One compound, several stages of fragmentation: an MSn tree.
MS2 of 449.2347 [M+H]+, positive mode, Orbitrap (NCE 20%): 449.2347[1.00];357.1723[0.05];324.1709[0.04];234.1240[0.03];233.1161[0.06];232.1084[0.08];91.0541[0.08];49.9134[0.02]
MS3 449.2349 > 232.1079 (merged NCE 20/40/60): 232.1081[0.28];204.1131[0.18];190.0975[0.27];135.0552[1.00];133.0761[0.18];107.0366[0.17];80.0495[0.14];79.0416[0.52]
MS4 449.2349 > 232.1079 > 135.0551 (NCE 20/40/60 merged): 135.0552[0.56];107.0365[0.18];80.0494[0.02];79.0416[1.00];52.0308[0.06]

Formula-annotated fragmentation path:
C26H30FN4O2+ -(C14H16FN)-> C12H14N3O2+ -(C5H7NO)-> C7H7N2O+
FORMULA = C26H29FN4O2
SMILES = CC(C)c1nc2c(c(=O)n1CC(=O)NCc1ccc(F)cc1)CCN(Cc1ccccc1)C2
